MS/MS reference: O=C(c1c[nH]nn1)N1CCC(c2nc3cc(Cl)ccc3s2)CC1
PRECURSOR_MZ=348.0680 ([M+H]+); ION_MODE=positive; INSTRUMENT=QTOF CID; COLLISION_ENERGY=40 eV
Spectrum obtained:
[80.0494,7] [C5H6N+], [82.0659,57] [C5H8N+], [95.0746,7] [C6H9N+], [96.0203,30],
[169.9833,100] [C7H5ClNS+], [181.9827,8] [C8H5ClNS+], [195.9991,8] [C9H7ClNS+], [207.9992,9] [C10H7ClNS+],
[210.0135,7] [C10H9ClNS+], [221.0066,9], [234.0149,20] [C12H9ClNS+], [236.0299,35] [C12H11ClNS+],
[246.0146,9], [251.0416,11] [C12H12ClN2S+], [253.0574,20] [C12H14ClN2S+], [348.0674,6] [C15H15ClN5OS+]
Collision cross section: 174.1
